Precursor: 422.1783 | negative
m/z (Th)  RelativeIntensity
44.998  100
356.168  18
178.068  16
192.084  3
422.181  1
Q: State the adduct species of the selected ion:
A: [M+HCOO]-
Q: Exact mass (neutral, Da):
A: 377.1803
Q: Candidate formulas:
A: C19H27F4NS (+0.2 ppm), C21H25F2NO3 (-0.4 ppm), C13H27ClF3N5O2 (-1.2 ppm), C15H31Cl2F2N3O (-3.0 ppm), C17H32NO4PS (+3.0 ppm); 30 CHNOPSFCl formulas within 5 ppm
Q: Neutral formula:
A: C21H25F2NO3
Q: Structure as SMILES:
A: CC(C)Oc1ccc(C(O)CNC(=O)CC(C)c2ccc(F)cc2F)cc1
Q: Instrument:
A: Orbitrap ID-X
Q: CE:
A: 15% (normalized)
